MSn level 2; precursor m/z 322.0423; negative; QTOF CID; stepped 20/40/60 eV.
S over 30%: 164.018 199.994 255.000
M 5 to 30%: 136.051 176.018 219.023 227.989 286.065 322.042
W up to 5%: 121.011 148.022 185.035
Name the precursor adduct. [M-H]-
Formula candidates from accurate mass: C14H14ClN3O2S (+0.2 ppm), C8H9F3N7O2P (-3.6 ppm), C8H16ClF2N3O4S (-6.9 ppm), C6H19Cl2N7S2 (-7.6 ppm); 87 CHNOPSFCl formulas within 10 ppm
Formula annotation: C14H14ClN3O2S
Assign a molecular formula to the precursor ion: C14H13ClN3O2S-
Assign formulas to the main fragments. 286.065 C14H12N3O2S-; 199.994 C8H7ClNOS-; 176.018 C9H6NOS-; 164.018 C8H6NOS-; 136.051 C6H6N3O-
Structure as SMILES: O=C(NCc1nc(C2CC2)no1)C1CC1c1ccc(Cl)s1
